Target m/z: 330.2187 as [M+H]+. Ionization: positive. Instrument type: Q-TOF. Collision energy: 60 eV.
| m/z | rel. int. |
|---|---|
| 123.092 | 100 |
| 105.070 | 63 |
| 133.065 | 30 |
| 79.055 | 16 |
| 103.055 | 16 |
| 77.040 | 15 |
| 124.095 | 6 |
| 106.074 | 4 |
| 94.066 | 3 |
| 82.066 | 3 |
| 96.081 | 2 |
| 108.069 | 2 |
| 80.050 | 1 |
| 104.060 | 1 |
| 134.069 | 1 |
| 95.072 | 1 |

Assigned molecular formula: C19H27N3O2. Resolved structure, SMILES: COCCN(Cc1c(C)nn(C)c1C)C(=O)c1ccc(C)c(C)c1.
